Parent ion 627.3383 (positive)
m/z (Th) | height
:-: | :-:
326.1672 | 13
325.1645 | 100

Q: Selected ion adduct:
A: [2M+Na]+
Q: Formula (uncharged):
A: C16H22N4O2
Q: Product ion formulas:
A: 325.1645 C16H22N4NaO2+
Q: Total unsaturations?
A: 8
Q: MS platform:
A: Bruker timsTOF Pro 2
Q: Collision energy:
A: 40 eV
Q: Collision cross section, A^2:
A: 249.4
